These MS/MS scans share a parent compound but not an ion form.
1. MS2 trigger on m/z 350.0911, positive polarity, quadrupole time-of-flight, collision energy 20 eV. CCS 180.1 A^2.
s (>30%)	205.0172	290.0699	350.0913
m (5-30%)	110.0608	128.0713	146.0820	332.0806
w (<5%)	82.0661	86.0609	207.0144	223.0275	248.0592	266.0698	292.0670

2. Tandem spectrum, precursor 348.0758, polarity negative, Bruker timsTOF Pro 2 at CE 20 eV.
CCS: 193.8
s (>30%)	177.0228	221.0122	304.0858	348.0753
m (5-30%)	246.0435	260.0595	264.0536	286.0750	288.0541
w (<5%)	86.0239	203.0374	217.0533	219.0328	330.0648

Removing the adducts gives 349.0838 from 350.0911 as [M+H]+; 349.0831 from 348.0758 as [M-H]-.
{"formula": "C16H16ClN3O4", "fragments": "from the [M+H]+ precursor, 332.0806 C16H15ClN3O3+; 290.0699 C14H13ClN3O2+; 205.0172 C10H6ClN2O+; 128.0713 C6H10NO2+; 110.0608 C6H8NO+", "smiles": "n1[nH]c(C(=O)N2CCOC(CC(=O)O)C2)cc1-c1ccc(Cl)cc1"}
